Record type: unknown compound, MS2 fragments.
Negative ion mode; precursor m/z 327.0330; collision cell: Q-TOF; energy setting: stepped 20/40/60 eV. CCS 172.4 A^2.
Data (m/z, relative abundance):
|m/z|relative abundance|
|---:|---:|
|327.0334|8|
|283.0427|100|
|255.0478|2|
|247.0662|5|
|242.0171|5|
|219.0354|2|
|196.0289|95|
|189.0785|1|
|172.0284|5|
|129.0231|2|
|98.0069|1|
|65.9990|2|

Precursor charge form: [M-H]-. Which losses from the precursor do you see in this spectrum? CO2 (carbon dioxide) to 283.0427. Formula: C12H13ClN4O3S. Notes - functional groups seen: carboxylic acid; amide; pyrazole; thiazole; aryl chloride. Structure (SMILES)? Cc1c(Cl)c(C(=O)NCCc2nc(C(=O)O)cs2)nn1C.
